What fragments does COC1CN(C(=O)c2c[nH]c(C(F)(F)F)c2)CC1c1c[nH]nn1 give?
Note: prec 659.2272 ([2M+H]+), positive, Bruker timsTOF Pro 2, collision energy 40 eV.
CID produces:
m/z:109.0779 rel_int:7.3
m/z:124.0774 rel_int:7.4
m/z:169.1088 rel_int:29.3 annotation:C7H13N4O+
m/z:169.1135 rel_int:14.3
m/z:330.1173 rel_int:100.0 annotation:C13H15F3N5O2+
